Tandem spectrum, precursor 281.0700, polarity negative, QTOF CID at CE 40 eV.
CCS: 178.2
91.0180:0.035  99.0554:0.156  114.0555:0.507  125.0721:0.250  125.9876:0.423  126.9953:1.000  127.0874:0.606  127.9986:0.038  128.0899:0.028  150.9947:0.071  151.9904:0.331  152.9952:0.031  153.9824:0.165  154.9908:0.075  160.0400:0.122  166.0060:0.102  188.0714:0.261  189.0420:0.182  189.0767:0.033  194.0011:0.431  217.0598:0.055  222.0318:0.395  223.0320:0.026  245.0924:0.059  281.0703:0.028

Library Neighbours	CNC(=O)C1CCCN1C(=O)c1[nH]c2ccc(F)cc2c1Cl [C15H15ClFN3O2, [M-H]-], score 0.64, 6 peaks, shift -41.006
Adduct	[M-H]-
Candidate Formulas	C13H15ClN2O3 (+0.6 ppm), C12H20Cl2O3 (-5.9 ppm), C11H11F5N2O (-6.7 ppm); 34 CHNOPSFCl formulas within 10 ppm
Formula	C13H15ClN2O3
Smiles	CNC(=O)C1CCCN1C(=O)c1ccc(O)c(Cl)c1
